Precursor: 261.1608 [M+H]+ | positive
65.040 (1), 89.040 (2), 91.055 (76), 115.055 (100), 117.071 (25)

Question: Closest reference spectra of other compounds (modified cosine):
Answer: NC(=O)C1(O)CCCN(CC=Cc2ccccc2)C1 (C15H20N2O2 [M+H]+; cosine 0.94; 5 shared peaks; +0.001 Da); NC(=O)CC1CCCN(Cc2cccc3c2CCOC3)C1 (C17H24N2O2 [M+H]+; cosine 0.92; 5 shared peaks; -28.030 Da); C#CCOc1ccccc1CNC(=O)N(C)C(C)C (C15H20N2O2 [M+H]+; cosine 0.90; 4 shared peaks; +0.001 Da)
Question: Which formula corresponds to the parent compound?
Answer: C15H20N2O2
Question: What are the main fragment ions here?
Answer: 117.071 C9H9+, 115.055 C9H7+, 91.055 C7H7+
Question: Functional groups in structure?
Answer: amide, tertiary amine, benzene ring, morpholine
Question: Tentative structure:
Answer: CC1OCCN(CC=Cc2ccccc2)C1C(N)=O
Question: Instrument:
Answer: Bruker timsTOF Pro 2
Question: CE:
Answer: 60 eV
Question: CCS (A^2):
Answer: 164.3
